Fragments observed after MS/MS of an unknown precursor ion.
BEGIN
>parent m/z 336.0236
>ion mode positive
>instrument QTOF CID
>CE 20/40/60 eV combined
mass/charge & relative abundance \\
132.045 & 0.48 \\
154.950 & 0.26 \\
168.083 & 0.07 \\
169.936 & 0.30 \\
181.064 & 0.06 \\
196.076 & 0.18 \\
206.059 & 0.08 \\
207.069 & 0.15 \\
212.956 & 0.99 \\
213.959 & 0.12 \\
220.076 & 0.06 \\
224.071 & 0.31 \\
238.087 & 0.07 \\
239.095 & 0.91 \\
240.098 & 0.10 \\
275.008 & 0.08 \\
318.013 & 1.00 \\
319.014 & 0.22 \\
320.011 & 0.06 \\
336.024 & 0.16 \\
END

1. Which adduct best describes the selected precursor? [M+H]+
2. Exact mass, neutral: 335.0157
3. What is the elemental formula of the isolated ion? C15H15BrNO3+
4. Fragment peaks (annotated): 318.013 C15H13BrNO2+; 239.095 C15H13NO2+; 224.071 C14H10NO2+; 212.956 C8H6BrO2+; 196.076 C13H10NO+; 169.936 C6H3BrO+; 154.950 C6H4Br+; 132.045 C8H6NO+
5. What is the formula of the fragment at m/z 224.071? C14H10NO2+
6. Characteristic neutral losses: H2O (water) to 318.013
7. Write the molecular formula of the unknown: C15H14BrNO3
8. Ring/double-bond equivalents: 9
9. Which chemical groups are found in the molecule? amide; alcohol; methoxy; benzene ring; aryl bromide
10. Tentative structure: COc1cc(Br)ccc1C(=O)Nc1cccc(CO)c1
11. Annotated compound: 4-bromo-N-[3-(hydroxymethyl)phenyl]-2-methoxybenzamide
